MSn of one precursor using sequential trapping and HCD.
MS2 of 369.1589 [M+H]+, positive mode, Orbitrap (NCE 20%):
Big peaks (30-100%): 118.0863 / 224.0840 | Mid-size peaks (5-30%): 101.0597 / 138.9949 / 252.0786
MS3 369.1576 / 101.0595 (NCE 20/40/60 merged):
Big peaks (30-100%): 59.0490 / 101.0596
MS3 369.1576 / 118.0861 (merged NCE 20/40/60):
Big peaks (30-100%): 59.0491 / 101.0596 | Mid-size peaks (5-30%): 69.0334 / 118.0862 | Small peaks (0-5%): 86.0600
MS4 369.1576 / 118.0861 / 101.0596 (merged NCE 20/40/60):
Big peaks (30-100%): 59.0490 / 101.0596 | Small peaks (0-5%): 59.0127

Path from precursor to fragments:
C18H26ClN2O4+, minus C13H17ClN2O2 gives C5H9O2+
C18H26ClN2O4+, minus C13H14ClNO2 gives C5H12NO2+, minus H3N gives C5H9O2+
Molecular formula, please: C18H25ClN2O4. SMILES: COC(=O)CCCNC(=O)C(CC(C)C)NC(=O)c1ccc(Cl)cc1.
